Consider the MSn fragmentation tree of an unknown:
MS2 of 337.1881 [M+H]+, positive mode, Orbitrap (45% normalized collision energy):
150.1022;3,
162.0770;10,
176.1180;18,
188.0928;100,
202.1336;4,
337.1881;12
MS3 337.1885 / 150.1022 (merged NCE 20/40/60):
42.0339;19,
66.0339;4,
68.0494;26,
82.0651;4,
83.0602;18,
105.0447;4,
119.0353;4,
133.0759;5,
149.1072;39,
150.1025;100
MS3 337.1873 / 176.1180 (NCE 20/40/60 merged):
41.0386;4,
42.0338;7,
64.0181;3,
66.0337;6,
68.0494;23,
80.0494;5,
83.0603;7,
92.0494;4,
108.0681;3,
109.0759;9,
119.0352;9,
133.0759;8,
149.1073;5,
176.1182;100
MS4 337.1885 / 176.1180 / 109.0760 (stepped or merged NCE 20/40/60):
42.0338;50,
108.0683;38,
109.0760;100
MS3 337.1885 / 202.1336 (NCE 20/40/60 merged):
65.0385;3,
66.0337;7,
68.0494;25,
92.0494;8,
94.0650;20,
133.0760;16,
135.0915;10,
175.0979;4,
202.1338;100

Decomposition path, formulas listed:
C17H21N8+, minus C9H9N5 gives C8H12N3+
C17H21N8+, minus C7H7N5 gives C10H14N3+
C17H21N8+, minus C5H5N5 gives C12H16N3+
Q: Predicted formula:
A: C17H20N8
Q: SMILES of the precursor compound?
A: Cc1cc(N2CCN(c3ncnc4[nH]ncc34)CC2)nc(C2CC2)n1
